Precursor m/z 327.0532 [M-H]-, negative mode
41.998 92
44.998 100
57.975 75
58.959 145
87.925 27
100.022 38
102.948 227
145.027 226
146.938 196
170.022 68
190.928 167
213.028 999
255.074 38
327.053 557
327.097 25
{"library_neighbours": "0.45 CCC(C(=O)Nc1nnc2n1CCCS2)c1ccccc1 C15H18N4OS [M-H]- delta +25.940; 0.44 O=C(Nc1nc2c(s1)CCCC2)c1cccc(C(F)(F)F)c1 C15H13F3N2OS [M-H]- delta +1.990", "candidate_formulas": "C13H11F3N4OS (-0.3 ppm), C12H14Cl2N6O (-0.4 ppm), C17H16Cl2F2 (+2.3 ppm), C12H10F2N4O5 (-4.4 ppm); 46 CHNOPSFCl formulas within 5 ppm", "formula": "C13H11F3N4OS", "fragments": "41.998 CNO-", "diagnostic_ions": "41.998 = cyanate", "smiles": "O=C(Nc1nnc2n1CCCS2)c1cccc(C(F)(F)F)c1", "instrument": "Orbitrap ID-X, MSn scans merged into one pseudo-MS2", "collision_energy": "NCE 20/40/45/60 merged"}
